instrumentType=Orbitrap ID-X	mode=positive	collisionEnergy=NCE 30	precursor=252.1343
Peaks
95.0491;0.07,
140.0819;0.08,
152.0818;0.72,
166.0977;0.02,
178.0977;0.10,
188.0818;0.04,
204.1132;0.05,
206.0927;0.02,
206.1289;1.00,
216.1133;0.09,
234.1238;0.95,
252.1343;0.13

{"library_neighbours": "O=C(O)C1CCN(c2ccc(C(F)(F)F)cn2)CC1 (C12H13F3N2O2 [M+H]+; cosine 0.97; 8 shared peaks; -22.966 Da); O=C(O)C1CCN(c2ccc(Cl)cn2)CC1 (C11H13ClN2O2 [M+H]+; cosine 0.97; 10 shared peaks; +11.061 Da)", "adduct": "[M+H]+", "formula": "C12H17N3O3", "fragments": "234.1238 C12H16N3O2+; 206.1289 C11H16N3O+; 152.0818 C7H10N3O+", "neutral_losses": "H2O (water) to 234.1238, CH2O2 (formic acid (or H2O + CO)) to 206.1289", "groups": "carboxylic acid; piperidine", "smiles": "CCn1ccnc(N2CCC(C(=O)O)CC2)c1=O"}
